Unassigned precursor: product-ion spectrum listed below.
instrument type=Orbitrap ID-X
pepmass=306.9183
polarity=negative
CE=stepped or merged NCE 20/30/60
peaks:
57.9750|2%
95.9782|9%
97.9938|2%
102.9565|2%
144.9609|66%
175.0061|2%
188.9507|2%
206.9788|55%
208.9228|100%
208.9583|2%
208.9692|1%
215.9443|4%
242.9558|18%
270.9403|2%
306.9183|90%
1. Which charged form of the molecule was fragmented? [M-H]-
2. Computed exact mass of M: 307.9248
3. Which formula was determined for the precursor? C9H5Cl2N2O2S2-
4. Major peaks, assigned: 208.9228 C6H3Cl2O2S-
5. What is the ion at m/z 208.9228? C6H3Cl2O2S-
6. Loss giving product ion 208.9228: C3H2N2S
7. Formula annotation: C9H6Cl2N2O2S2
8. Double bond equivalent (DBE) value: 7
9. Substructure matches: sulfonamide; benzene ring; thiazole; aryl chloride
10. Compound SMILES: O=S(=O)(Nc1nccs1)c1cc(Cl)ccc1Cl
